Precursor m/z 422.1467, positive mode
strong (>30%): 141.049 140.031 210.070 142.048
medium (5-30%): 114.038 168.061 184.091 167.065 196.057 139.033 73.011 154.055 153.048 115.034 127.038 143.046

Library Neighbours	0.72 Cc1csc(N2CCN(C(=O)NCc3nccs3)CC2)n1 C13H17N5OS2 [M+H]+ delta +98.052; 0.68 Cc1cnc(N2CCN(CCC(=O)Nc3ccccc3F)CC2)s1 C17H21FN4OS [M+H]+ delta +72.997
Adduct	[M+H]+
Candidate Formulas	C19H21F2N5O2S (+2.4 ppm), C15H21F2N5O7 (-3.5 ppm), C16H28ClN5O2S2 (+5.1 ppm), C22H20FN5OS (+5.1 ppm), C11H20ClF4N9O2 (+7.0 ppm); 178 CHNOPSFCl formulas within 10 ppm
Formula	C19H21F2N5O2S
Fragments	210.070 C9H12N3OS+, 196.057 C10H8F2NO+, 168.061 C9H8F2N+, 153.048 C7H9N2S+, 142.048 C7H6F2N+, 140.031 C7H4F2N+, 139.033 C6H7N2S+
Groups	lactam; urea; benzene ring; piperazine; thiazole; aryl fluoride
Smiles	Cc1csc(N2CCN(C(=O)NC3CCN(c4c(F)cccc4F)C3=O)CC2)n1
Instrument	Bruker timsTOF Pro 2
Collision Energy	60 eV
Ccs	186.7
